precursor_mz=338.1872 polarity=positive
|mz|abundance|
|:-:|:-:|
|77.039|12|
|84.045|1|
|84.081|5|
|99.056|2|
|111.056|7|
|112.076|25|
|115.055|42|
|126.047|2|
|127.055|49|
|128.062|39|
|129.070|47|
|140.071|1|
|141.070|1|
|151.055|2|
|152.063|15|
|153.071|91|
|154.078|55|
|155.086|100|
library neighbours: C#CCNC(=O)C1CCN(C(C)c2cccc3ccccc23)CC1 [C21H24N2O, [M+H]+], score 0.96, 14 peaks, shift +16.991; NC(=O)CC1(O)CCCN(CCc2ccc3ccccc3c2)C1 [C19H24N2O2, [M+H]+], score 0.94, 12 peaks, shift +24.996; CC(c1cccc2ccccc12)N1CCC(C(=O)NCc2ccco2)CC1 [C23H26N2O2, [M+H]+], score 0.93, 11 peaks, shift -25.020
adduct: [M+H]+
formula: C20H23N3O2
fragments: 155.086 C12H11+; 154.078 C12H10+; 153.071 C12H9+
diagnostic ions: 77.039 = phenyl
smiles: Cc1nnc(C2CN(CCc3ccc4ccccc4c3)CC(C)O2)o1
instrument: Bruker timsTOF Pro 2
collision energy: 60 eV
ccs: 185.8
